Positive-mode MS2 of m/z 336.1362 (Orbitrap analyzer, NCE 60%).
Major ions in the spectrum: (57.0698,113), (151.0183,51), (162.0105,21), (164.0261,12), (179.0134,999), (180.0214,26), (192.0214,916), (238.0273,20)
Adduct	[M+H]+
Formula	C18H22ClNO3
Smiles	c1(OCC(=O)OC(C)CCCCC)ccc(Cl)c2cccnc12
Name	Cloquintocet-mexyl
